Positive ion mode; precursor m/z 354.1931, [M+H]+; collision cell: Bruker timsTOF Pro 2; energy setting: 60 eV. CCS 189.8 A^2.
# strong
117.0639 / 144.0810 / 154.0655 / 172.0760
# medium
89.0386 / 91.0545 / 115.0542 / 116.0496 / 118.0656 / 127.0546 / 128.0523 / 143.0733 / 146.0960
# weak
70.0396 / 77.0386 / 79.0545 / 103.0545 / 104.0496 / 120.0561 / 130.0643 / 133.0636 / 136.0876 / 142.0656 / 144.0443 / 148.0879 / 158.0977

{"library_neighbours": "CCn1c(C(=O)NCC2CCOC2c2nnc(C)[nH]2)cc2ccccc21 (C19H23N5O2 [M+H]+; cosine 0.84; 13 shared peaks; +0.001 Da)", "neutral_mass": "353.1852", "formula": "C19H23N5O2", "precursor_ion": "C19H24N5O2+", "fragments": "172.0760 C11H10NO+; 154.0655 C11H8N+; 144.0810 C10H10N+; 143.0733 C10H9N+; 118.0656 C8H8N+", "smiles": "CCn1c(C(=O)NCC2CC(c3nnc[nH]3)CC2O)cc2ccccc21"}
